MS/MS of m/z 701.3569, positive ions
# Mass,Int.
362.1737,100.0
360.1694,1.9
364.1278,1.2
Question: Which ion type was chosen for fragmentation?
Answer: [2M+Na]+
Question: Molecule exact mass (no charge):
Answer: 339.1834
Question: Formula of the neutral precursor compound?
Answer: C21H25NO3
Question: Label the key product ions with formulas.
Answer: 362.1737 C21H25NNaO3+
Question: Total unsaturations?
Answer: 10
Question: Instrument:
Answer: Bruker timsTOF Pro 2
Question: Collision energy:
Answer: stepped 20/40/60 eV
Question: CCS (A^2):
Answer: 261.3
